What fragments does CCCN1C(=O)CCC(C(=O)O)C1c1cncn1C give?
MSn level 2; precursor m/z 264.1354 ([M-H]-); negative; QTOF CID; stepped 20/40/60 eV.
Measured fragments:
135.092 999 C8H11N2-
264.136 769 C13H18N3O3-
220.145 437 C12H18N3O-
81.046 166 C4H5N2-
